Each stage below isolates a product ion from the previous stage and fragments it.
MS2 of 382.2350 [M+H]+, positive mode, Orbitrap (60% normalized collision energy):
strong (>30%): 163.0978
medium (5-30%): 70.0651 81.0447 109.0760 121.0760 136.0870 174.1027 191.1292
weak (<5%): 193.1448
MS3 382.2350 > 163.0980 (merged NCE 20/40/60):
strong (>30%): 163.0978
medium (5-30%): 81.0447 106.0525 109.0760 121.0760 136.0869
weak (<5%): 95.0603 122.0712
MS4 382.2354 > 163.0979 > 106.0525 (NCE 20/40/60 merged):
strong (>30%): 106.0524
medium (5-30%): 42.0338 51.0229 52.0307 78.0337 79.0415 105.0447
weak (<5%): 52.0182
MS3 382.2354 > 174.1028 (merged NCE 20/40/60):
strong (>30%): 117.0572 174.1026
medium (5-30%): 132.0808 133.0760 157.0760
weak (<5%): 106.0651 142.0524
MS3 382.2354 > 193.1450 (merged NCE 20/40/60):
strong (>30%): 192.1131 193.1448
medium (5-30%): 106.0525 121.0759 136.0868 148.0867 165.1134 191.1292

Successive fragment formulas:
C20H28N7O+ -(C12H17N3O)-> C8H11N4+ -(C2H5N2)-> C6H6N2+
C20H28N7O+ -(C10H16N4O)-> C10H12N3+
C20H28N7O+ -(C10H11N3O)-> C10H17N4+
Question: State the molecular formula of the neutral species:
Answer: C20H27N7O
Question: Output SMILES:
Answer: Cc1nc(C(=O)N2CCn3nc(C4CC4)cc3C2)nc(N2CCC(N)C2)c1C
